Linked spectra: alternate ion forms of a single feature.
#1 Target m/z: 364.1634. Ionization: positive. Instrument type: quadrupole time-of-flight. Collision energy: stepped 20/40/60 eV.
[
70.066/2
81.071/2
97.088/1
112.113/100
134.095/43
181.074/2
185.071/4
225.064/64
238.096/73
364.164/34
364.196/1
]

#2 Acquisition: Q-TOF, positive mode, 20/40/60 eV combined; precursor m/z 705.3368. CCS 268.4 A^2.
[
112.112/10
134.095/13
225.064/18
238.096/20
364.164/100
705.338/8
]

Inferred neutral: 341.1742 from 364.1634 as [M+Na]+, 341.1738 from 705.3368 as [2M+Na]+
FORMULA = C19H23N3O3
FRAGMENTS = from the [2M+Na]+ precursor, 364.164 C19H23N3NaO3+, 238.096 C12H13N3NaO+, 134.095 C7H13NNa+, 112.112 C7H14N+
SMILES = Cc1nn(-c2ccccc2)cc1C(=O)N(C)C1(C(=O)O)CCCCC1
NAME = 1-(N-methyl-3-methyl-1-phenyl-1H-pyrazole-4-amido)cyclohexane-1-carboxylic acid
